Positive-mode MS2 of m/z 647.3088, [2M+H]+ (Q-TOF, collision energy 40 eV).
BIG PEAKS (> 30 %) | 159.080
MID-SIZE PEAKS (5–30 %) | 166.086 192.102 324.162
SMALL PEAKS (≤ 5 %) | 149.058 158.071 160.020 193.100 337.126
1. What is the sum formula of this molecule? C20H21NO3
2. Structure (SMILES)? COc1cccc(CC(=O)NC(C)c2oc3ccccc3c2C)c1
